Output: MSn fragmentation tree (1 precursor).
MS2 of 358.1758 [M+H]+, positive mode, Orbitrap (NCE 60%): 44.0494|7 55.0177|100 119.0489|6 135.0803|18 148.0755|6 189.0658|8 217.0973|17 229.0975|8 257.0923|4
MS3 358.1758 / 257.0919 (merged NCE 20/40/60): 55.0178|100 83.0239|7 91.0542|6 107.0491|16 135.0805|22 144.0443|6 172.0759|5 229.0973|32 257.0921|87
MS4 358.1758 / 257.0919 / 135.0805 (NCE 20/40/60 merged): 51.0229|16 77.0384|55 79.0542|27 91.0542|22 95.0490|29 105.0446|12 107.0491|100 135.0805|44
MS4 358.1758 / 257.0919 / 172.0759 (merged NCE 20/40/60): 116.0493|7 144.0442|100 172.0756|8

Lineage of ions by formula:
C19H24N3O4+, minus C5H11NO gives C14H13N2O3+
- What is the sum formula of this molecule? C19H23N3O4
- Resolved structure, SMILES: CCOc1ccc(-c2cc(=O)n(CC(=O)NCC3CCCO3)cn2)cc1
